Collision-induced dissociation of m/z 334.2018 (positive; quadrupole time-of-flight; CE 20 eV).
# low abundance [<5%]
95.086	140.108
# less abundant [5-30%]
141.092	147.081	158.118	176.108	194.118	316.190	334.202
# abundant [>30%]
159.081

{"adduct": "[M+H]+", "formula": "C19H27NO4", "smiles": "Cc1cccc(CC(CNC(=O)CCC2CCOCC2)C(=O)O)c1", "name": "2-[(3-methylphenyl)methyl]-3-[3-(oxan-4-yl)propanamido]propanoic acid"}
